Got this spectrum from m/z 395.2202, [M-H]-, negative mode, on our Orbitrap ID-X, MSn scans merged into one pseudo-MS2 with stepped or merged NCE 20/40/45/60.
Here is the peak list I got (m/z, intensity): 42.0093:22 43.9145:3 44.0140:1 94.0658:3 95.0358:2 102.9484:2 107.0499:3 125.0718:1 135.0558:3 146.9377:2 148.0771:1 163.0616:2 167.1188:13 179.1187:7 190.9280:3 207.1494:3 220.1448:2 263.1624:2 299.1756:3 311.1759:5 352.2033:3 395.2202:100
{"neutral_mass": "396.2274", "precursor_ion": "C21H27N6O2-", "fragments": "311.1759 C19H23N2O2-; 179.1187 C10H15N2O-; 167.1188 C9H15N2O-; 94.0658 C6H8N-", "formula": "C21H28N6O2", "rdbe": "11", "groups": "amide, benzene ring, piperidine", "smiles": "O=C(NC1CCN(C(=O)CCc2ccccc2)CC1)C1CCc2nnnn2CC1"}
